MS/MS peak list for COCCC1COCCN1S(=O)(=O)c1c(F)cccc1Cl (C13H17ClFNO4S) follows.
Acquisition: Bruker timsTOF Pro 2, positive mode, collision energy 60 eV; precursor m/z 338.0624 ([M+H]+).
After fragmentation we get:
128.991 999
108.985 397
116.991 362
144.986 315
156.997 255
84.045 252
86.061 252
74.016 57
Collision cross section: 160.4
